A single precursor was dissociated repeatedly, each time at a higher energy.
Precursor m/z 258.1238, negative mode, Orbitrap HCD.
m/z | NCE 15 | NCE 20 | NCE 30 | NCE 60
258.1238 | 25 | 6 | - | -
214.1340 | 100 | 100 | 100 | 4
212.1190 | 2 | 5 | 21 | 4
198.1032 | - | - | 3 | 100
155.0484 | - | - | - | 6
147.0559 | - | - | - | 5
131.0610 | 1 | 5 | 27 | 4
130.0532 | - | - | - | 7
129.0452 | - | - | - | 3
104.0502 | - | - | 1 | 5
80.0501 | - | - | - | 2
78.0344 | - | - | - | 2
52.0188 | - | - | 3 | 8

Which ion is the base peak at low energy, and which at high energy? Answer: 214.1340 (C13H16N3-) and 198.1032 (C12H12N3-), respectively.
{"adduct": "[M-H]-", "fragments": "214.1340 C13H16N3-; 212.1190 C13H14N3-; 198.1032 C12H12N3-; 131.0610 C8H7N2-", "formula": "C14H17N3O2", "smiles": "CC(C)(C)c1cc(C(=O)O)nn1Cc1cccnc1"}
